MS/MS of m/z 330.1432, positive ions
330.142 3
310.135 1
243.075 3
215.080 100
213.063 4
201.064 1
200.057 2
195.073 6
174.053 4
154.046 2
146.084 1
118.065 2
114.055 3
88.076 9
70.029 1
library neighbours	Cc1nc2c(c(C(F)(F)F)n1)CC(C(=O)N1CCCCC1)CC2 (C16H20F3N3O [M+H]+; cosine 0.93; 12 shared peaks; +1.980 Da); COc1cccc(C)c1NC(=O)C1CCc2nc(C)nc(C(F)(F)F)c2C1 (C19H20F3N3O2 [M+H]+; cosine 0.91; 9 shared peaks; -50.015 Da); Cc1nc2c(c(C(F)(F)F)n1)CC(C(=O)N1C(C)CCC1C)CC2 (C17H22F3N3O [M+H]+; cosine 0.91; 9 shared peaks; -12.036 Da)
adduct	[M+H]+
candidate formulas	C12H19F4N3O3 (-1.0 ppm), C15H18F3N3O2 (+2.5 ppm), C10H19N9O2S (-7.0 ppm), C12H27NO5S2 (+8.7 ppm), C21H16FN3 (+9.4 ppm); 50 CHNOPSFCl formulas within 10 ppm
formula	C15H18F3N3O2
fragments	215.080 C10H10F3N2+, 195.073 C10H9F2N2+, 88.076 C4H10NO+
smiles	Cc1nc2c(c(C(F)(F)F)n1)CC(C(=O)N1CCOCC1)CC2
instrument	Bruker timsTOF Pro 2
collision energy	40 eV
ccs	172.5
